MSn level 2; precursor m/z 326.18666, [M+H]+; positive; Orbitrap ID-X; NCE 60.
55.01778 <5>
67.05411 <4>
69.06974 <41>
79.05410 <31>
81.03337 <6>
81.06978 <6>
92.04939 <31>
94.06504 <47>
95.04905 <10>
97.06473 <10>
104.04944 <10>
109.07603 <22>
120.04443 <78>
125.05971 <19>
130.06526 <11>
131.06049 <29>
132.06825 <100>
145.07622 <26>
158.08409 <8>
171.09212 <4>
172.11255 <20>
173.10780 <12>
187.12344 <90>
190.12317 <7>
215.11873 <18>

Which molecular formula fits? C19H23N3O2. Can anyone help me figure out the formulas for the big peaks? 187.12344 C12H15N2+, 132.06825 C8H8N2+, 120.04443 C7H6NO+, 94.06504 C6H8N+, 69.06974 C5H9+. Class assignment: Benzenoids > Benzene and substituted derivatives > Anilides. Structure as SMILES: Nc1ccccc1NC(=O)CCCCCC(=O)Nc1ccccc1.
